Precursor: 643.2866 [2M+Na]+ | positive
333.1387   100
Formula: C16H20F2N2O2
Precursor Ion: C32H40F4N4NaO4+
Instrument: Bruker timsTOF Pro 2
Collision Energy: 20 eV
Ccs: 236.9
